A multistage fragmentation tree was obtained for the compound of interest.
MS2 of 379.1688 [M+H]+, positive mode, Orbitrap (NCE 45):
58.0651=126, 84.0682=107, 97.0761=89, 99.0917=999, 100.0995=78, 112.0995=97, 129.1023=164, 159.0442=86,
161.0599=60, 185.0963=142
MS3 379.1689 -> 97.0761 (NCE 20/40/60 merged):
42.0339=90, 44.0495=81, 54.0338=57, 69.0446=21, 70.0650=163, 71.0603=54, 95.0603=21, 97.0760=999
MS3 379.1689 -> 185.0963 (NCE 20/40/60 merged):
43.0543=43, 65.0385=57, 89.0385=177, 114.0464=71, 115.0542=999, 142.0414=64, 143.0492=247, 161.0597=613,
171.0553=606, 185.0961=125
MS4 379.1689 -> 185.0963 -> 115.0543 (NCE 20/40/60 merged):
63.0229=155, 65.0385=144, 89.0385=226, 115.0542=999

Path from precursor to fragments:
C19H27N2O4S+ -(C14H18O4S)-> C5H9N2+
C19H27N2O4S+ -(C6H14N2O3S)-> C13H13O+ -(C4H6O)-> C9H7+
Question: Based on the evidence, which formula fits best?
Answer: C19H26N2O4S
Question: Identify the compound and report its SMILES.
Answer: CCCOc1ccc2cc(S(=O)(=O)N3CCN(CCO)CC3)ccc2c1
